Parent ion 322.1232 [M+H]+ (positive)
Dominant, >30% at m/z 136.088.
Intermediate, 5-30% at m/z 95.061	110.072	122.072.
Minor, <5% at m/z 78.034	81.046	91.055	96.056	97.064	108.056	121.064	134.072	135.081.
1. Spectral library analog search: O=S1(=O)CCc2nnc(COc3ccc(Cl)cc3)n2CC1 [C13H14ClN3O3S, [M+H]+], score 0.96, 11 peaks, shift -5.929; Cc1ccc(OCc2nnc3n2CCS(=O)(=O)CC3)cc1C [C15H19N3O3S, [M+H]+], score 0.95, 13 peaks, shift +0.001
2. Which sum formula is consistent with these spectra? C15H19N3O3S
3. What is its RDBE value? 8
4. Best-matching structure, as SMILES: c1(C)ccc(C)cc1OCc1nnc2n1CCS(=O)(=O)CC2
5. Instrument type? Bruker timsTOF Pro 2
6. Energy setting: 60 eV
7. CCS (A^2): 175.8
